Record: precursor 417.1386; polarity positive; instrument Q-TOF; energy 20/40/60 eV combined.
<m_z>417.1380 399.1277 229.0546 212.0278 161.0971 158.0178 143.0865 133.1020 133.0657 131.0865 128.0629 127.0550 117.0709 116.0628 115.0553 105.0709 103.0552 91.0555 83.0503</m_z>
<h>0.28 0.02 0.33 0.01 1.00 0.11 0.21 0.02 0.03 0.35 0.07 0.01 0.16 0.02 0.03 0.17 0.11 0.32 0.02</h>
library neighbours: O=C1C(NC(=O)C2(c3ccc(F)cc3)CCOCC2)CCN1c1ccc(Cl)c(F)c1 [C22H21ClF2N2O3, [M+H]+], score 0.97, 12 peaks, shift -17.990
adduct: [M+H]+
neutral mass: 416.1303
formula: C22H22ClFN2O3
rdbe: 12
smiles: O=C1C(NC(=O)C2(c3ccccc3)CCOCC2)CCN1c1ccc(F)c(Cl)c1
